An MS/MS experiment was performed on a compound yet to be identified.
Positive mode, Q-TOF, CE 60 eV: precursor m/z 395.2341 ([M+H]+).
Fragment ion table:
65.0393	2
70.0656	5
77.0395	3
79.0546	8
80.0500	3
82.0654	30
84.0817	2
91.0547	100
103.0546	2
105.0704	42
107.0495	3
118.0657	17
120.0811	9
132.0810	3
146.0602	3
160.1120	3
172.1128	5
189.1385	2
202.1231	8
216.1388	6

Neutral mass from [M+H]+: 395.2341 - 1.0073 = 394.2268 Da.
Elemental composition C24H30N2O3 (+3.0 ppm, RDBE 11), picked from 53 formulas within 10 ppm.
Formulas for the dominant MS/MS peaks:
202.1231 C13H16NO+, loss of C11H15NO2
120.0811 C8H10N+, loss of C16H21NO3
118.0657 C8H8N+, loss of C16H23NO3
105.0704 C8H9+, loss of C16H22N2O3
91.0547 C7H7+, loss of C17H24N2O3; benzyl/tropylium
82.0654 C5H8N+, loss of C19H23NO3
79.0546 C6H7+, loss of C18H24N2O3
Solution: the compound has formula C24H30N2O3 and SMILES CCOC(C(=O)N1CCC(NC(=O)CCc2ccccc2)CC1)c1ccccc1.
